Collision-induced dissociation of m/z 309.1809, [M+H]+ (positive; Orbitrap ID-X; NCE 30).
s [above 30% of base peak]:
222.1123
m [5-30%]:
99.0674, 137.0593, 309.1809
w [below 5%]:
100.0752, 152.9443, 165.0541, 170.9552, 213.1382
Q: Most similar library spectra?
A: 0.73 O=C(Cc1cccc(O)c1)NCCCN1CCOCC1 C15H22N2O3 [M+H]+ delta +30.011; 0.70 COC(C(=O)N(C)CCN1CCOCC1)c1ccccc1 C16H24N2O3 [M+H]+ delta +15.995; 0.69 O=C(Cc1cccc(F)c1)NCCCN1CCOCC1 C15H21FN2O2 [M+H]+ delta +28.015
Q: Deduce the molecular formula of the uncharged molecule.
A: C16H24N2O4
Q: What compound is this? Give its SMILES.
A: COc1ccc(OCC(=O)NCCCN2CCOCC2)cc1
